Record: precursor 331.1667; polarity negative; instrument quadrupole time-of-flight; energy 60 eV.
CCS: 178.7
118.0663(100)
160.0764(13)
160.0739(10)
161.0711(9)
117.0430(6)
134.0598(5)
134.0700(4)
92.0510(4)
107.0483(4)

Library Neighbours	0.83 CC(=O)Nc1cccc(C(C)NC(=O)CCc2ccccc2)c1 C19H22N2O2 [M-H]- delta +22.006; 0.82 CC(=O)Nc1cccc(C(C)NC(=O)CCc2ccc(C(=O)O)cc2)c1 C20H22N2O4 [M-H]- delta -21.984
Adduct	[M-H]-
Candidate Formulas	C9H26FN6O4P (+0.8 ppm), C18H24N2O4 (+1.1 ppm), C9H23F3N8S (+6.4 ppm); 36 CHNOPSFCl formulas within 10 ppm
Formula	C18H24N2O4
Precursor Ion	C18H23N2O4-
Fragments	161.0711 C9H9N2O-, 160.0764 C10H10NO-, 134.0598 C8H8NO-, 118.0663 C8H8N-, 92.0510 C6H6N-
Groups	carboxylic acid; amide; benzene ring
Smiles	C1CC(C(=O)NC(C)c2cccc(NC(C)=O)c2)CCC1C(=O)O
